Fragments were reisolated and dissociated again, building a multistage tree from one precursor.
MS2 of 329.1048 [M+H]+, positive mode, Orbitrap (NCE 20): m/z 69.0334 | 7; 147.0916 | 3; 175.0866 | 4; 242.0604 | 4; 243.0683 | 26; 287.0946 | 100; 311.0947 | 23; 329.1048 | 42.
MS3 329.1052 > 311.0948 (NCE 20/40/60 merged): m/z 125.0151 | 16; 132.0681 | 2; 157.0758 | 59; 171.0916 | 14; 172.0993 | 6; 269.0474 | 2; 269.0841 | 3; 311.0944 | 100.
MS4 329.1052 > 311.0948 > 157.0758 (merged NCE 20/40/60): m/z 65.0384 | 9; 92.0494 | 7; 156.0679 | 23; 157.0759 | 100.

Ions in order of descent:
C18H18ClN2O2+ -(H2O)-> C18H16ClN2O+ -(C8H7ClO)-> C10H9N2+
{"formula": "C18H17ClN2O2", "smiles": "CC1CC(=O)Nc2ccccc2N1C(=O)Cc1ccc(Cl)cc1"}
